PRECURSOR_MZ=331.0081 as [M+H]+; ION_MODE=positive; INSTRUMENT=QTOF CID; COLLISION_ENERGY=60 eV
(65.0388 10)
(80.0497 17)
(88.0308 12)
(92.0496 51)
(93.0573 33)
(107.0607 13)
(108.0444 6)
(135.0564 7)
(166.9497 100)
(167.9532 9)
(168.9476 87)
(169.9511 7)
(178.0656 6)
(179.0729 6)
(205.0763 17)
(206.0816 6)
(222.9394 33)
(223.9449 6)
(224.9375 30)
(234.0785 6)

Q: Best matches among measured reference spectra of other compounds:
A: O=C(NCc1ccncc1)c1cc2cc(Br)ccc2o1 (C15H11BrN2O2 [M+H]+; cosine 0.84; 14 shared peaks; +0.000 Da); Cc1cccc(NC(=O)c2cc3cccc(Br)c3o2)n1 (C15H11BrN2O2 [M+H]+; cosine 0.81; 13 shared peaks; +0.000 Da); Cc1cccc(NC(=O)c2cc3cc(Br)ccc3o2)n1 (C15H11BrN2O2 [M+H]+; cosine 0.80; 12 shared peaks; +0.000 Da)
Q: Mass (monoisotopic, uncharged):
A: 330.0004
Q: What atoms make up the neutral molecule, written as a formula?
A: C15H11BrN2O2
Q: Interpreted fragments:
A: 222.9394 C9H4BrO2+, 166.9497 C7H4Br+, 92.0496 C6H6N+
Q: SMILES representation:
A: o1c(C(=O)NCc2cccnc2)cc2cc(Br)ccc12
